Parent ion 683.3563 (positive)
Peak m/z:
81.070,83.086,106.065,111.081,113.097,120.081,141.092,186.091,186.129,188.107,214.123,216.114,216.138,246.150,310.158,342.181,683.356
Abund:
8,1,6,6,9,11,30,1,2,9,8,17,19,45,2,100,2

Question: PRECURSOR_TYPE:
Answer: [2M+H]+
Question: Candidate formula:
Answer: C19H23N3O3
Question: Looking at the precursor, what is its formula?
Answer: C38H47N6O6+
Question: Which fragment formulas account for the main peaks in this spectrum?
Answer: 342.181 C19H24N3O3+; 246.150 C15H20NO2+; 216.138 C14H18NO+; 214.123 C14H16NO+; 188.107 C12H14NO+; 141.092 C8H13O2+; 113.097 C7H13O+; 81.070 C6H9+
Question: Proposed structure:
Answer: COCCC1(C(=O)Nc2cccc(Cn3cccnc3=O)c2)CCC1
Question: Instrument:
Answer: Bruker timsTOF Pro 2
Question: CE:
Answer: 20/40/60 eV combined
Question: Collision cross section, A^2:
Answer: 263.6
